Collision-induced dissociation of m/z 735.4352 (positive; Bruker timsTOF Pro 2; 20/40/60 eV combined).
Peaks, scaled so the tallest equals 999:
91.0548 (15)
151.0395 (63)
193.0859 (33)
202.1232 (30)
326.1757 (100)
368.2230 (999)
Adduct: [2M+H]+
Formula: C23H29NO3
Smiles: COc1cc(C(=O)N2CCC(Cc3ccccc3)CC2)ccc1OC(C)C
